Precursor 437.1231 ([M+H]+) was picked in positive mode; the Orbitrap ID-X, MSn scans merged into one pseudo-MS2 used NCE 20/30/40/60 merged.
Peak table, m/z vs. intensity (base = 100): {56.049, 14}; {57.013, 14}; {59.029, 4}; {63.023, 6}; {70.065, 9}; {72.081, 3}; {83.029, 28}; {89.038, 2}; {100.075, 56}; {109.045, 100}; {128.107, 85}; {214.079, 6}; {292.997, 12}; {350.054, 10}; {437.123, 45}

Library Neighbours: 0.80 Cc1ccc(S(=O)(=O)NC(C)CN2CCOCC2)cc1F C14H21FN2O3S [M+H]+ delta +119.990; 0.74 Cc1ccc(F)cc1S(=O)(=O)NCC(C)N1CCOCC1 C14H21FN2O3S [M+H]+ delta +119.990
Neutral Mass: 436.1162
Formula: C21H26BrFN2O2
Precursor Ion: C21H27BrFN2O2+
Fragments: 292.997 C14H11BrFO+; 128.107 C7H14NO+; 109.045 C7H6F+; 100.075 C5H10NO+; 56.049 C3H6N+
Diagnostic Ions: 109.045 = fluorobenzyl, 100.075 = methylene-morpholinium
Smiles: Fc1ccccc1COc1ccc(Br)cc1CNCCCN1CCOCC1
